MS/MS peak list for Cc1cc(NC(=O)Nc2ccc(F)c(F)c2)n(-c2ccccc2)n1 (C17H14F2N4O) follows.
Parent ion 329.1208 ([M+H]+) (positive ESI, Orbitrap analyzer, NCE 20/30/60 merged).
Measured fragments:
42.0339 31
92.0494 36
93.0572 36
104.0494 24
106.0650 241
116.0495 45
117.0573 40
130.0651 41
131.0604 94
132.0445 36
133.0760 155
157.0761 37
159.0553 60
174.1028 425
200.0821 999
329.1209 214
